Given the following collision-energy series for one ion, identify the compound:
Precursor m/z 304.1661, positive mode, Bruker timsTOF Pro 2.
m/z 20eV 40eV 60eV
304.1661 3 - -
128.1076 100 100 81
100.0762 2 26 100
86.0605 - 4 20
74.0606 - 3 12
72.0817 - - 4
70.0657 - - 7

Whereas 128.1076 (C7H14NO+) is the most intense fragment under gentle conditions, 100.0762 (C5H10NO+) prevails under harsh ones.
{"adduct": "[M+H]+", "fragments": "128.1076 C7H14NO+; 100.0762 C5H10NO+; 86.0605 C4H8NO+; 74.0606 C3H8NO+", "formula": "C16H21N3O3", "smiles": "CCC1COCCN1Cc1nnc(-c2ccccc2OC)o1"}
